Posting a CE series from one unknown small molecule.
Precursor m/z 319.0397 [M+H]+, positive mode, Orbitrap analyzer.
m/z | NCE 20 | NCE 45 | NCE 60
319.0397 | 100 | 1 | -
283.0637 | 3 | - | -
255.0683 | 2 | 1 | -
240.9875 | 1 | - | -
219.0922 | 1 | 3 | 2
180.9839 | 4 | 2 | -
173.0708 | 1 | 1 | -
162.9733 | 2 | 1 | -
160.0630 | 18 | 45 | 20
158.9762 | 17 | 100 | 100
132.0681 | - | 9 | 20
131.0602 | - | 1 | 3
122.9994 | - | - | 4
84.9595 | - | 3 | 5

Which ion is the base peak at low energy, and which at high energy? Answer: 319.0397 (C16H13Cl2N2O+) and 158.9762 (C7H5Cl2+), respectively.
Note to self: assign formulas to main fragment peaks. 160.0630 C9H8N2O+, 158.9762 C7H5Cl2+, 132.0681 C8H8N2+. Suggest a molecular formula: C16H12Cl2N2O. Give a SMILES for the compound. Cc1nc2ccccc2n(Cc2c(Cl)cccc2Cl)c1=O.
